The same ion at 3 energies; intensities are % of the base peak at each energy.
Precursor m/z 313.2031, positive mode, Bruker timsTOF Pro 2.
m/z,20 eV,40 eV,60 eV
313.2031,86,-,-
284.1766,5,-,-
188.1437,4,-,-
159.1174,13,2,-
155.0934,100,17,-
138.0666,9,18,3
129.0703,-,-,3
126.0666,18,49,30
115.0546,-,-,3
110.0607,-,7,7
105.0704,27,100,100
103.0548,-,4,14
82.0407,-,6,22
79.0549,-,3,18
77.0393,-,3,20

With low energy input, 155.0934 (C6H11N4O+) is the prominent product ion; with high energy input, 105.0704 (C8H9+) is.
Adduct: [M+H]+. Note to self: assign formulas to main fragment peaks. 159.1174 C12H15+; 155.0934 C6H11N4O+; 138.0666 C6H8N3O+; 126.0666 C5H8N3O+; 105.0704 C8H9+; 103.0548 C8H7+; 82.0407 C3H4N3+; 79.0549 C6H7+. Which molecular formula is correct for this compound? C18H24N4O. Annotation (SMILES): Cc1ccccc1CC(NCc1nnc2n1CCOC2)C1CC1. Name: [1-cyclopropyl-2-(2-methylphenyl)ethyl]({5H,6H,8H-[1,2,4]triazolo[3,4-c][1,4]oxazin-3-yl}methyl)amine.
